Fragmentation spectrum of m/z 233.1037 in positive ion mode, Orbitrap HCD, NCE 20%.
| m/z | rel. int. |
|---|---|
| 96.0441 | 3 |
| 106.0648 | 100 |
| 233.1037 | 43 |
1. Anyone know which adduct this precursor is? [M+H]+
2. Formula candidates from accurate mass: C11H12N4O2 (+1.7 ppm), C6H15F3N4S (-2.3 ppm), C11H20OS2 (+3.7 ppm); 5 CHNOPSFCl formulas within 5 ppm
3. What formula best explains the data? C11H12N4O2
4. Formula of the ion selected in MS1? C11H13N4O2+
5. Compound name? Panidazole
6. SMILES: Cc1ncc([N+](=O)[O-])n1CCc1ccncc1
